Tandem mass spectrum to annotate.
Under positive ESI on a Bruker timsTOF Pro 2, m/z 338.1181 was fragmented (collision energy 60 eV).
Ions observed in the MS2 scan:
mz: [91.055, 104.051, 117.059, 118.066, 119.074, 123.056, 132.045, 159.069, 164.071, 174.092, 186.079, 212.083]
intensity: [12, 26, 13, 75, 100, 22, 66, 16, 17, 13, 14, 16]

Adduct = [M+H]+
Neutral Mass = 337.1096
Fragments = 164.071 C9H10NO2+, 132.045 C8H6NO+, 119.074 C8H9N+, 118.066 C8H8N+, 104.051 C7H6N+
Diagnostic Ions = 91.055 = benzyl/tropylium
Formula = C15H19N3O4S
Smiles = CCc1cccc(C(=O)OC)c1NS(=O)(=O)c1cn(C)c(C)n1
